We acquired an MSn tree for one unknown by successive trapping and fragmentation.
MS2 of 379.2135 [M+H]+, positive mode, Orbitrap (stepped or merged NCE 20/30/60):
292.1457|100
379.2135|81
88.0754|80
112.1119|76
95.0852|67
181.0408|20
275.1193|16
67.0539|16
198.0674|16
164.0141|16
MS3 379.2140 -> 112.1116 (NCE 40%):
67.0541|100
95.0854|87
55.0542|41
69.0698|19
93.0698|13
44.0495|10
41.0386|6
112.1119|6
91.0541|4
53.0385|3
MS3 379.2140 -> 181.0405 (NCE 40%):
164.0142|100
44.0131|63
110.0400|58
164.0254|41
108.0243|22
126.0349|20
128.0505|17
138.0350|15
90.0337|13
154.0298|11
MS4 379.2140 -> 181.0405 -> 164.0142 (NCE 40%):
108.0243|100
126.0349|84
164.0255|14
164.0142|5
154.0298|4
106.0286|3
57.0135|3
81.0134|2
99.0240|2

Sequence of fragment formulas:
C19H28FN4O3+ -(C12H14FN3O3)-> C7H14N+
C19H28FN4O3+ -(C11H22N2O)-> C8H6FN2O2+ -(H3N)-> C8H3FNO2+
Formula	C19H27FN4O3
Smiles	NC(=O)c1ccc(F)c(NC(=O)NCC2(N3CCOCC3)CCCCC2)c1
